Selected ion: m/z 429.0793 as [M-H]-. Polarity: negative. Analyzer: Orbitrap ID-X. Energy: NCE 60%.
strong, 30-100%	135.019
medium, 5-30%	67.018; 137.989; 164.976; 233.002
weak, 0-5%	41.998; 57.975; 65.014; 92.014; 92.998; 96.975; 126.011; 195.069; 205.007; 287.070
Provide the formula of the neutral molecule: C20H19ClN4O3S
Molecular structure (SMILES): O=C(Nc1nc(CC(=O)N2CCN(c3cccc(Cl)c3)CC2)cs1)c1ccco1
